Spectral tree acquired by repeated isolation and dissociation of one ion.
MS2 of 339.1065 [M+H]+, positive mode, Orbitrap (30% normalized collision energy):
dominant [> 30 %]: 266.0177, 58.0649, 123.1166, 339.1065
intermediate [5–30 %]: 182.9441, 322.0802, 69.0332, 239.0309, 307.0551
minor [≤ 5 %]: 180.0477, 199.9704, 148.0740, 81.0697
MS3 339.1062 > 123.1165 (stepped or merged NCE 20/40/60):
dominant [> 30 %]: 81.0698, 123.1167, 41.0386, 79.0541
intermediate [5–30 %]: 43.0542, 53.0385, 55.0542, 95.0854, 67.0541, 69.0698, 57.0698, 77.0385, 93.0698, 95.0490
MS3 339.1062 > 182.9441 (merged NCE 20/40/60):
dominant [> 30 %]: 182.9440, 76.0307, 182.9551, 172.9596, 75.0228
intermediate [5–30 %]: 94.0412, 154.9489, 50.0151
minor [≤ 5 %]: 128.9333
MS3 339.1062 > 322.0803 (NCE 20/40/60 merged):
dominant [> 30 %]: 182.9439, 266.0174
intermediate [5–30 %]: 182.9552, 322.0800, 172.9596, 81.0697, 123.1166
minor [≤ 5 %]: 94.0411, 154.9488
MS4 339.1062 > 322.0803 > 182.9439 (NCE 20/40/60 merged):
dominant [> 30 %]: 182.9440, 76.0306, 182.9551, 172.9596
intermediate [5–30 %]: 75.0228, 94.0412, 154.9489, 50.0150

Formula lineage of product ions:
C16H24BrN2O+ -(C7H9BrN2O)-> C9H15+
C16H24BrN2O+ -(C9H20N2)-> C7H4BrO+
C16H24BrN2O+ -(H3N)-> C16H21BrNO+ -(C9H17N)-> C7H4BrO+
Formula: C16H23BrN2O
Smiles: CC1(C)CC(NC(=O)c2cccc(Br)c2)CC(C)(C)N1
